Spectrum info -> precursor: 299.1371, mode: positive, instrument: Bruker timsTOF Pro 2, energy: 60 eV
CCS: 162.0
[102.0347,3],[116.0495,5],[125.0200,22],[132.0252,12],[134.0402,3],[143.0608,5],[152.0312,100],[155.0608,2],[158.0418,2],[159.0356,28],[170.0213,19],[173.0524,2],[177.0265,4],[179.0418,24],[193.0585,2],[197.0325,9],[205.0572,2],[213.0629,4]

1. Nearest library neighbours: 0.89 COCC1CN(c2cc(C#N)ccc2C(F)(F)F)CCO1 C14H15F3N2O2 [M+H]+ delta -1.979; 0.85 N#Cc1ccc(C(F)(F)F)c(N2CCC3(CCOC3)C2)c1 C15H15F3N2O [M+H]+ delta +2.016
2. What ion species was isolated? [M+H]+
3. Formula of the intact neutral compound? C15H17F3N2O
4. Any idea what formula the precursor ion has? C15H18F3N2O+
5. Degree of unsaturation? 7
6. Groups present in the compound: alcohol; aniline nitrogen; nitrile; benzene ring; piperidine; trifluoromethyl
7. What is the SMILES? c1cc(C#N)cc(N2CCC(C)(CO)CC2)c1C(F)(F)F
